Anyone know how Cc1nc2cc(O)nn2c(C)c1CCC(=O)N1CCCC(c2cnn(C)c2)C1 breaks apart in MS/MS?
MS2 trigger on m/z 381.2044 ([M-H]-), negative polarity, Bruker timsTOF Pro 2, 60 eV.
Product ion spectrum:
146.072: 100 / 164.119: 81 / 174.068: 61 / 175.076: 46
162.067: 42 / 107.061: 33 / 124.077: 31 / 118.066: 18
